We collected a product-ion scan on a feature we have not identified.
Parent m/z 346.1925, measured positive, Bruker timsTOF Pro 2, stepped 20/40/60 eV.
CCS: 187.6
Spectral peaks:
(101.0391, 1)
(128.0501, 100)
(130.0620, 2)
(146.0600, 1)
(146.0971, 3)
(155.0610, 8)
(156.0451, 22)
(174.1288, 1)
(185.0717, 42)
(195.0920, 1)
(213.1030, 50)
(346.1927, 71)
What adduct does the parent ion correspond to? [M+H]+. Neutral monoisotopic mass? 345.1841. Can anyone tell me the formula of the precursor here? C22H24N3O+. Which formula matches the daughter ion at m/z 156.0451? C10H6NO+. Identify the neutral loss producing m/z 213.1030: C9H11N. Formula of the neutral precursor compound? C22H23N3O. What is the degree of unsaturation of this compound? 13. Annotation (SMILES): O=C(NCCCN1CCc2ccccc2C1)c1ccc2ccccc2n1.
